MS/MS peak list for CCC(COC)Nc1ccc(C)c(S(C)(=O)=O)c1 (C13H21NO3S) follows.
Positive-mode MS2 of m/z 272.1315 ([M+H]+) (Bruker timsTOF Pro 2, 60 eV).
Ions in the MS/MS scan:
strong (>30%): 89.039 90.046 91.054 105.070 106.066 118.065 119.073 130.066
medium (5-30%): 77.039 79.054 103.055 104.050 117.058 131.073 132.081 146.096
